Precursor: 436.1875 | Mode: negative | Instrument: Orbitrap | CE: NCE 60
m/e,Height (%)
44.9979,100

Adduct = [M+HCOO]-
Formula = C23H25N3O3
Smiles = COc1ccc2cc(C(=O)N3CCC(O)(Cc4ccncc4)CC3)c(C)nc2c1
